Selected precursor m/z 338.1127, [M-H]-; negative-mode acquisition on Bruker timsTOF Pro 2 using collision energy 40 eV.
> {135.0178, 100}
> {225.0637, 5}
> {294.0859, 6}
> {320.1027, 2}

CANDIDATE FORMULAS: C18H20ClF2NO (-0.5 ppm), C16H16F3N3O2 (+1.5 ppm), C10H18F5N3O4 (-5.2 ppm); 64 CHNOPSFCl formulas within 10 ppm
FORMULA: C16H16F3N3O2
FRAGMENTS: 294.0859 C14H11F3N3O-; 225.0637 C11H8F3N2-; 135.0178 C4H2F3N2-
SMILES: O=C(NC1CC(O)C1)c1ccc(Cn2ccc(C(F)(F)F)n2)cc1
